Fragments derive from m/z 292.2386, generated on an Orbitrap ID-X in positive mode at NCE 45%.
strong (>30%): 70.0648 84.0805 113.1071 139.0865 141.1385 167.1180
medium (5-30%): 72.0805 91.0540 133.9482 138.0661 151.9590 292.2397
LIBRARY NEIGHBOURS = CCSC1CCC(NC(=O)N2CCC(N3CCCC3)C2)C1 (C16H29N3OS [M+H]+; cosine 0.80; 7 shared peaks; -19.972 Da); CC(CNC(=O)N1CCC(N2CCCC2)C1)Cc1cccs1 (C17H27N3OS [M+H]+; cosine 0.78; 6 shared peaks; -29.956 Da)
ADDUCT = [M+H]+
FORMULA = C17H29N3O
DIAGNOSTIC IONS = 70.0648 = pyrrolinium (proline/pyrrolidine immonium)
SMILES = O=C(NCC12CCC(CC1)C2)N1CCC(N2CCCC2)C1
